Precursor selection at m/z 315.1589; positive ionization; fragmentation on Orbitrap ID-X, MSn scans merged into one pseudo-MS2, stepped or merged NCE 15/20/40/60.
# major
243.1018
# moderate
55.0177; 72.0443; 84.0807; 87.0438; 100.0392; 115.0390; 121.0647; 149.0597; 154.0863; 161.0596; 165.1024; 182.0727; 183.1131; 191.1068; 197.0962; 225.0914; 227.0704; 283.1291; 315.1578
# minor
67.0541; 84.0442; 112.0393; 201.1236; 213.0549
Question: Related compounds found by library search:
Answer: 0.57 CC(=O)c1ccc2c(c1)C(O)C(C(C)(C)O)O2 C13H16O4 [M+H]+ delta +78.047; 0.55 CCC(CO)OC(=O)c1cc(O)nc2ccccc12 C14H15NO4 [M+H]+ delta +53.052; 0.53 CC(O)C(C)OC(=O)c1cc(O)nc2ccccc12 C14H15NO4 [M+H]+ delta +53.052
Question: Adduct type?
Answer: [M+H-H2O]+
Question: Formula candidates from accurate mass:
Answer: C13H17FN10 (+0.1 ppm), C19H24O5 (-0.6 ppm), C12H24N6O3S (-2.6 ppm); 23 CHNOPSFCl formulas within 5 ppm
Question: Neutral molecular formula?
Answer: C19H24O5
Question: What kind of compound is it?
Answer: Benzene and substituted derivatives / Diphenylethers
Question: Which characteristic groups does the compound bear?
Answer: phenol, alcohol, benzene ring
Question: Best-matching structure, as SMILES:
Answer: Cc1cc(O)cc(Oc2cc(C)c(CC(O)C(C)(C)O)c(O)c2)c1
